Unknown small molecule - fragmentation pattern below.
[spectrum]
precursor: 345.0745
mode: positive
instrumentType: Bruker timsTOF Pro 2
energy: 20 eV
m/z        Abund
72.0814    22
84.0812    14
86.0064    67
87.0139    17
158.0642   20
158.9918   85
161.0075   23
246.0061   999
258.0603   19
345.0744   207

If [M+H]+ is correct, the neutral compound is 345.0745 - 1.0073 = 344.0672 Da.
Entry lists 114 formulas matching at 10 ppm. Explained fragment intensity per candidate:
C11H18F2N2O4S2 -1.1 ppm, 100%
C13H16N2O7S -1.7 ppm, 100%
C14H17FN2O3S2 +2.2 ppm, 100%
While C14H17FN2O3S2 and C13H16N2O7S explain an equal share of the peaks, the assignment goes to C14H17FN2O3S2 (+2.2 ppm, RDBE 7).
Fragment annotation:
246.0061 C9H9FNO2S2+, loss of C5H9NO
158.9918 C6H4FO2S+, loss of C8H14N2OS
86.0064 C3H4NS+, loss of C11H14FNO3S
Substructures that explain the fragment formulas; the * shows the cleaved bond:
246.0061 *C1CSCN1S(=O)(=O)c1ccccc1F
158.9918 *S(=O)(=O)c1ccccc1F
86.0064 *C1CSCN1*
Our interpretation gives N-cyclopropyl-3-(2-fluorobenzenesulfonyl)-N-methyl-1,3-thiazolidine-4-carboxamide (C14H17FN2O3S2): CN(C(=O)C1CSCN1S(=O)(=O)c1ccccc1F)C1CC1
